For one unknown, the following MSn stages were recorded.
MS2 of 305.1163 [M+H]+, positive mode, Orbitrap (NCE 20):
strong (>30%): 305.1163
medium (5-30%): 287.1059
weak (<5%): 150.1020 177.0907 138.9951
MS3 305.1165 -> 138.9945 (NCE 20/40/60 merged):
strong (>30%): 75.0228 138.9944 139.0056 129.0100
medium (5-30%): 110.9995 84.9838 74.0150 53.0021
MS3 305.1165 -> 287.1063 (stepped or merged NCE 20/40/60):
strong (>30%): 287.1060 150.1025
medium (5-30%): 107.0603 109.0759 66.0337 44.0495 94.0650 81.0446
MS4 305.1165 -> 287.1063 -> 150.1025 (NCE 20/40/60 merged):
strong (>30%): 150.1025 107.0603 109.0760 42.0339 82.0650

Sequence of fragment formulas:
C15H18ClN4O+ -(C8H14N4)-> C7H4ClO+
C15H18ClN4O+ -(H2O)-> C15H16ClN4+ -(C7H4ClN)-> C8H12N3+
FORMULA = C15H17ClN4O
SMILES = Cc1cc(N(C)C)nc(CNC(=O)c2cccc(Cl)c2)n1
